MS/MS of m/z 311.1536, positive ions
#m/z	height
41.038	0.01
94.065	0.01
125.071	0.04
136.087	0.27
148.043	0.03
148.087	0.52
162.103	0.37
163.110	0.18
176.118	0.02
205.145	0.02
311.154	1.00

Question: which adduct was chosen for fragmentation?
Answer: [M+H]+
Question: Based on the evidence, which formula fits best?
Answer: C14H22N4O2S
Question: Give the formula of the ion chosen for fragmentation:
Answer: C14H23N4O2S+
Question: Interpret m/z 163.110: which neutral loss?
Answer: C5H10NO2S
Question: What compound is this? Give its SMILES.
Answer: Cc1cc(C)nc(N2CC(CN(C)S(=O)(=O)C3CC3)C2)n1
Question: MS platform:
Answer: Orbitrap ID-X
Question: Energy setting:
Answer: merged NCE 20/45/60
